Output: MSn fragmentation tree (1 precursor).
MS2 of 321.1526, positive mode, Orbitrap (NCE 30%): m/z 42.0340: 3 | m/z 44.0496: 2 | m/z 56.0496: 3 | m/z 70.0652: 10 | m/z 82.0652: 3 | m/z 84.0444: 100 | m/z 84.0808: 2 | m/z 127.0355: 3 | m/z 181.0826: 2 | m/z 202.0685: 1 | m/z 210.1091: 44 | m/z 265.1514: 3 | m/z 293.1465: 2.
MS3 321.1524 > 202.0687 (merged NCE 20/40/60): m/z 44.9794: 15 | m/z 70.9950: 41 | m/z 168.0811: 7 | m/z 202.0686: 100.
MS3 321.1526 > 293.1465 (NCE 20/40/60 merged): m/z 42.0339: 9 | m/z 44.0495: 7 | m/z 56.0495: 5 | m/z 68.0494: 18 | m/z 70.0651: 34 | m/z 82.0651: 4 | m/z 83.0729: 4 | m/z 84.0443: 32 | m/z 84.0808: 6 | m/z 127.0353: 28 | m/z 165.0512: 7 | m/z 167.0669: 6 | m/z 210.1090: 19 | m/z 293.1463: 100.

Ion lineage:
C16H19F2N4O+ -(N2)-> C16H19F2N2O+
ADDUCT	[M+H]+
FORMULA	C16H18F2N4O
SMILES	Cn1cc(C(=O)N2CCC(Cc3ccc(F)c(F)c3)CC2)nn1
